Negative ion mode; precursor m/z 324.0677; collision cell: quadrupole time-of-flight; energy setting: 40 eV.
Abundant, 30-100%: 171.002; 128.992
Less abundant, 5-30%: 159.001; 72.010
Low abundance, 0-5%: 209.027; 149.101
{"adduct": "[M-H]-", "neutral_mass": "325.0742", "formula": "C13H13ClFN5O2", "precursor_ion": "C13H12ClFN5O2-", "smiles": "O=C(Cn1cnnn1)N1CCOC(c2ccc(F)c(Cl)c2)C1", "name": "1-[2-(3-chloro-4-fluorophenyl)morpholin-4-yl]-2-(1H-1,2,3,4-tetrazol-1-yl)ethan-1-one"}
